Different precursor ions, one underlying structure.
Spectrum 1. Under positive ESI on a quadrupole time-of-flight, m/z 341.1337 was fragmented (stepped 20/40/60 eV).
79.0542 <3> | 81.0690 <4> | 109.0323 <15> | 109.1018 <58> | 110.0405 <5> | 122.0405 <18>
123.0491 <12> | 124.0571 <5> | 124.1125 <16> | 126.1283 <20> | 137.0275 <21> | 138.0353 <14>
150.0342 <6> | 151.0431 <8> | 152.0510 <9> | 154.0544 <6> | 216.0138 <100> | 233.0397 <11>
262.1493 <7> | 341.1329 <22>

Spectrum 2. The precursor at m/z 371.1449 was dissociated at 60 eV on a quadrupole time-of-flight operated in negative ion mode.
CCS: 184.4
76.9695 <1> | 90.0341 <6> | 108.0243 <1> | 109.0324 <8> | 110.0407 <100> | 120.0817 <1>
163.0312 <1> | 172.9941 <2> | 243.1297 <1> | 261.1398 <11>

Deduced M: 372.1526 from 341.1337 as [M+H-CH3OH]+, 372.1522 from 371.1449 as [M-H]-.
1. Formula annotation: C17H25FN2O4S
2. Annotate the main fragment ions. from the [M+H-CH3OH]+ precursor, 216.0138 C8H7FNO3S+, 126.1283 C8H16N+, 124.1125 C8H14N+, 122.0405 C7H5FN+, 109.1018 C8H13+
3. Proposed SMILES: COC1(CNC(=O)c2cc(F)ccc2NS(C)(=O)=O)CCC(C)CC1
